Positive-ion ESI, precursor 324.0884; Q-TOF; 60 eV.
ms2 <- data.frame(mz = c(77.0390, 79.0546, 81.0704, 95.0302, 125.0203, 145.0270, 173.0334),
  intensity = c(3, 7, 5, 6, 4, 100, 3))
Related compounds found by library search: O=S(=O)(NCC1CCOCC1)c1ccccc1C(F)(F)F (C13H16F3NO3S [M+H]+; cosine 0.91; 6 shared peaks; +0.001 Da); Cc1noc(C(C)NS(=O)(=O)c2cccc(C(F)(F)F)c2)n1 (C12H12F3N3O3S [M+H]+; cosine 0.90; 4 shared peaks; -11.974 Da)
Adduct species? [M+H]+
So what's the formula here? C13H16F3NO3S
Canonical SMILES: c1(S(=O)(=O)NCCC2CCCO2)ccc(C(F)(F)F)cc1
Identity: N-[2-(oxolan-2-yl)ethyl]-4-(trifluoromethyl)benzene-1-sulfonamide
